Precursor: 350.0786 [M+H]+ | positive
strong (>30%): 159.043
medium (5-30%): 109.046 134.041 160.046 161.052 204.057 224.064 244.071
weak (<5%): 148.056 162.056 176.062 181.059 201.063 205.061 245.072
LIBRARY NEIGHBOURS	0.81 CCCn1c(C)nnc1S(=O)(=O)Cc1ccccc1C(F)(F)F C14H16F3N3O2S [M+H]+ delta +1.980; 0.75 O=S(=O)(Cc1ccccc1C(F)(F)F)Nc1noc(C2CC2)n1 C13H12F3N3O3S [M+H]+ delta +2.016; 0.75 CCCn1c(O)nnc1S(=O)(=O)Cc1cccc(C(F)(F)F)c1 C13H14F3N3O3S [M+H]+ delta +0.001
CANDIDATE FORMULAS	C13H14F3N3O3S (+1.5 ppm), C13H12ClN7O3 (+6.6 ppm), C14H13FN5O3P (-7.7 ppm), C7H15Cl2F2N9O (-9.0 ppm), C11H16FN5O3S2 (+9.9 ppm); 104 CHNOPSFCl formulas within 10 ppm
FORMULA	C13H14F3N3O3S
SMILES	CCCn1c(O)nnc1S(=O)(=O)Cc1ccccc1C(F)(F)F
INSTRUMENT	Bruker timsTOF Pro 2
COLLISION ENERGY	40 eV
CCS	164.4
